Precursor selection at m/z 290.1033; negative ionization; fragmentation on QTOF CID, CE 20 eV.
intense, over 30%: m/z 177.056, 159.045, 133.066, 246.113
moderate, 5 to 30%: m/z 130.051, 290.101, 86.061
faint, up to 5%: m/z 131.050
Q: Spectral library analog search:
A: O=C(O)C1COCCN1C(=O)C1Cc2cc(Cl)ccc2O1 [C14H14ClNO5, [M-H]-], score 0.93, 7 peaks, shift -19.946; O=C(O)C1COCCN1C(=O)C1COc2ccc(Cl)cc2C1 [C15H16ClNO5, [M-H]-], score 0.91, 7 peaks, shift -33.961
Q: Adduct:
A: [M-H]-
Q: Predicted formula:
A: C15H17NO5
Q: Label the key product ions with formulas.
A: 246.113 C14H16NO3-; 159.045 C10H7O2-; 133.066 C9H9O-; 131.050 C9H7O-; 130.051 C5H8NO3-; 86.061 C4H8NO-
Q: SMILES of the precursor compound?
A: O1CCN(C(=O)C2COc3ccccc3C2)C(C(=O)O)C1
Q: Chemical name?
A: 4-(3,4-dihydro-2H-1-benzopyran-3-carbonyl)morpholine-3-carboxylic acid
